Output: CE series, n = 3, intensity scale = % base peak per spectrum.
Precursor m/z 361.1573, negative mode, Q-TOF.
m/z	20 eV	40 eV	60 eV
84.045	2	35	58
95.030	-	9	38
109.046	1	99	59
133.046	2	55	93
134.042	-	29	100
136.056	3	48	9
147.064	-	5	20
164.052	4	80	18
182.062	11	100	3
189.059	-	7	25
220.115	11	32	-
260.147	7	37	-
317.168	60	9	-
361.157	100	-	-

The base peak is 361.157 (C19H22FN2O4-) when the collision energy is low and 134.042 (C8H5FN-) when it is high.
{"adduct": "[M-H]-", "formula": "C19H23FN2O4", "smiles": "O=C(O)CN(Cc1ccc(F)cc1)C(=O)C1CCCN(C(=O)C2CC2)C1"}
